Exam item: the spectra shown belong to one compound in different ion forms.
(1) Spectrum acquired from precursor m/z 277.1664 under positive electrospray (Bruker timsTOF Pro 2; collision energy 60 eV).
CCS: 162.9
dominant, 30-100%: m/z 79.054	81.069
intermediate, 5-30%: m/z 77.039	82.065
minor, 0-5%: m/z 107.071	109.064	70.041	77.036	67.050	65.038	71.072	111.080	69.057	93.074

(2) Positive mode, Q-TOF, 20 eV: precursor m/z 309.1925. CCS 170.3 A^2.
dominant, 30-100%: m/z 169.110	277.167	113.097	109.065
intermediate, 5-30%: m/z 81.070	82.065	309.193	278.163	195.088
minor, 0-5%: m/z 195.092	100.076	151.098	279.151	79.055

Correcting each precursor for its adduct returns 308.1853 from 277.1664 as [M+H-CH3OH]+, 308.1852 from 309.1925 as [M+H]+.
FORMULA: C15H24N4O3
FRAGMENTS: from the [M+H]+ precursor, 277.167 C14H21N4O2+; 169.110 C7H13N4O+; 113.097 C7H13O+; 109.065 C7H9O+; 81.070 C6H9+
NAME: 1-(1-methoxycyclohexanecarbonyl)-3-[(1H-1,2,3-triazol-1-yl)methyl]pyrrolidin-3-ol
SMILES: C1CCC(OC)(C(=O)N2CCC(O)(Cn3ccnn3)C2)CC1
